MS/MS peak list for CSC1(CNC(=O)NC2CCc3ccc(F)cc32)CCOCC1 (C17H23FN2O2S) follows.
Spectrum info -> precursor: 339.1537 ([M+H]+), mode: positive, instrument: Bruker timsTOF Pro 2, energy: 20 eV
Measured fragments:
Intermediate (5-30%): 114.092 [C6H12NO+],127.087 [C6H11N2O+],188.075 [C8H14NO2S+],261.140 [C15H18FN2O+],339.154 [C17H24FN2O2S+]
Dominant (30-100%): 97.066 [C6H9O+],135.061 [C9H8F+],145.069 [C7H13OS+],157.098 [C7H13N2O2+],205.101,291.151 [C16H20FN2O2+]
CCS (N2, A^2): 251.9
